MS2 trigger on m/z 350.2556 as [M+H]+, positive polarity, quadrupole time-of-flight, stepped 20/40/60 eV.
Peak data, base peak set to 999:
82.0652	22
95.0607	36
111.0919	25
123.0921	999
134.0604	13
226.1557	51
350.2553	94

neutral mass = 349.2478
precursor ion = C18H32N5O2+
fragments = 226.1557 C11H20N3O2+, 123.0921 C7H11N2+, 95.0607 C5H7N2+
formula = C18H31N5O2
rdbe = 6
groups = amide; tertiary amine; piperazine; morpholine; pyrazole
smiles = CCc1nn(C)cc1CN1CCN(C(C)C(=O)N2CCOCC2)CC1
name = 2-{4-[(3-ethyl-1-methyl-1H-pyrazol-4-yl)methyl]piperazin-1-yl}-1-(morpholin-4-yl)propan-1-one
